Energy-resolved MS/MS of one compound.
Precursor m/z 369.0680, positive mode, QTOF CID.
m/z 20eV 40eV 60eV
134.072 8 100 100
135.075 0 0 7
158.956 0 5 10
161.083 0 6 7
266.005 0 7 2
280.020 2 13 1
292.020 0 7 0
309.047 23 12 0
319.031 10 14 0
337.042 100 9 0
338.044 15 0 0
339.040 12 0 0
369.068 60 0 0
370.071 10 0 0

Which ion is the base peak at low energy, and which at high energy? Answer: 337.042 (C12H14BrN6O+) and 134.072 (C7H8N3+), respectively.
ADDUCT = [M+H]+
FRAGMENTS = 337.042 C12H14BrN6O+; 319.031 C12H12BrN6+; 309.047 C11H14BrN6+; 134.072 C7H8N3+
FORMULA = C13H17BrN6O2
SMILES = COCc1nc2n(n1)CC(NC(=O)Cn1cc(Br)cn1)CC2
